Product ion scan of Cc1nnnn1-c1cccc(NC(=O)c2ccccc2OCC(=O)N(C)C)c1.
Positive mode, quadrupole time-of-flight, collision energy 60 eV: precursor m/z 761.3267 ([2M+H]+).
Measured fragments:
86.061 8%; 135.045 10%; 178.087 66%; 206.082 100%; 239.082 5%; 335.150 4%
